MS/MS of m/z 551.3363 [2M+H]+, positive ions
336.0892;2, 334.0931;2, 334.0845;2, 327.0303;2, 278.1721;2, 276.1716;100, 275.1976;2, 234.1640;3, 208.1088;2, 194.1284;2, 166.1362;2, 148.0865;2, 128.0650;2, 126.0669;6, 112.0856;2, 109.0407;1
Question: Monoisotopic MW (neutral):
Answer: 275.1634
Question: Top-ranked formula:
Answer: C15H21N3O2
Question: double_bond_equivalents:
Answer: 7
Question: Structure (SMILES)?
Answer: O=C1CC(c2noc(C3CCC3)n2)CN1CC1CCC1
Question: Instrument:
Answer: Bruker timsTOF Pro 2
Question: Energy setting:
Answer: 20/40/60 eV combined
Question: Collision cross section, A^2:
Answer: 238.8
